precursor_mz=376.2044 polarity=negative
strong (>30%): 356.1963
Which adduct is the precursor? [M-H]-
Q: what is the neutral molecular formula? C20H28FN3O3
Total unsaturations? 8
Connectivity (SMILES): CC(=O)Nc1cc(C(=O)N2CCC(CCN3CCOCC3)CC2)ccc1F
MS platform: Orbitrap ID-X
Collision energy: NCE 30
